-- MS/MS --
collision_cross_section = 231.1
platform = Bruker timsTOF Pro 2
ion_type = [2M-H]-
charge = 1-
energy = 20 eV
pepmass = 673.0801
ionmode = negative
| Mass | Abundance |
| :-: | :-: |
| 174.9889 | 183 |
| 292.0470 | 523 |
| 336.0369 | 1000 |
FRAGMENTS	336.0369 C15H14NO4S2-, 292.0470 C14H14NO2S2-, 174.9889 C6H7O2S2-
FORMULA	C15H15NO4S2
GROUPS	carboxylic acid, aniline nitrogen, sulfonamide, benzene ring, thiophene
SMILES	CCc1ccc(S(=O)(=O)N2CC(C(=O)O)c3ccccc32)s1
